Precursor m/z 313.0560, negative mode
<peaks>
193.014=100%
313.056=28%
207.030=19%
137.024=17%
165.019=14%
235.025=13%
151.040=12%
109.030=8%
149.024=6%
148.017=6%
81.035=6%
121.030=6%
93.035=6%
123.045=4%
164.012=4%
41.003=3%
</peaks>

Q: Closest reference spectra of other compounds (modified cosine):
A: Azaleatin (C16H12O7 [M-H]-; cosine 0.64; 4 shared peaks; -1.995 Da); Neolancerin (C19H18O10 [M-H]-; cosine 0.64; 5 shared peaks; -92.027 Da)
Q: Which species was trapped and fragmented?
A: [M-H]-
Q: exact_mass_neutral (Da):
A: 314.0638
Q: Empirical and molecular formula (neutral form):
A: C13H14O9
Q: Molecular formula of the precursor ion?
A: C13H13O9-
Q: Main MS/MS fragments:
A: 207.030 C10H7O5-, 193.014 C9H5O5-, 137.024 C7H5O3-
Q: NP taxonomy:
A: Shikimates and Phenylpropanoids > Coumarins > Isocoumarins
Q: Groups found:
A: lactone, phenol, alcohol, benzene ring
Q: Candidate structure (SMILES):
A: O=C1OC2C(OC(CO)C(O)C2O)c2c1cc(O)c(O)c2O
Q: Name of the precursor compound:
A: Norbergenin
Q: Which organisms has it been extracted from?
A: Ardisia japonica, Mallotus philippinensis and 2 more
Q: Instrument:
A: Orbitrap ID-X, MSn scans merged into one pseudo-MS2
Q: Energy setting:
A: stepped or merged NCE 20/30/40/45/60
